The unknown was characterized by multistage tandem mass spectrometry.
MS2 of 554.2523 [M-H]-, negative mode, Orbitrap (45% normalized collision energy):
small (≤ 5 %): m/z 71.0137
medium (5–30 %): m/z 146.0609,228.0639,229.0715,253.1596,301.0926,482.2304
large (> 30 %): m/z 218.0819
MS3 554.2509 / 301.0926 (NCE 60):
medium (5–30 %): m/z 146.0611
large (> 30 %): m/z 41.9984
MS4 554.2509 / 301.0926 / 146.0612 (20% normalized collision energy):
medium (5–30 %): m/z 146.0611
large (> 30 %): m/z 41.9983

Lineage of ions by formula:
C32H35F3NO4-, minus C18H21O gives C14H14F3NO3-, minus C5H6F3O2 gives C9H8NO-
Formula:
C32H36F3NO4
Please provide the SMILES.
c1c(OC(CCC(F)(F)F)c2ccc(C(=O)NCCC(=O)O)cc2)cc(C)c(-c2ccc(C(C)(C)C)cc2)c1C
Which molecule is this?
Adomeglivant
